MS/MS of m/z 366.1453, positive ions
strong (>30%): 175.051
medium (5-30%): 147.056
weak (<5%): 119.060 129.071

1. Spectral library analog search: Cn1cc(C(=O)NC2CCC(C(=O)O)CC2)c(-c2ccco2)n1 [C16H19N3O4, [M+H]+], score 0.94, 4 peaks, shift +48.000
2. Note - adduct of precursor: [M+H]+
3. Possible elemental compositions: C20H19N3O4 (+1.3 ppm), C18H18F3N3O2 (+8.0 ppm), C9H25ClFN7O3S (-8.7 ppm); 90 CHNOPSFCl formulas within 10 ppm
4. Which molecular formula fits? C20H19N3O4
5. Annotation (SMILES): O=C(O)C1CN(C(=O)c2ccc3[nH]c(=O)n(C)c3c2)CC1c1ccccc1
6. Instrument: Bruker timsTOF Pro 2
7. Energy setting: 40 eV
8. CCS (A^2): 191.1
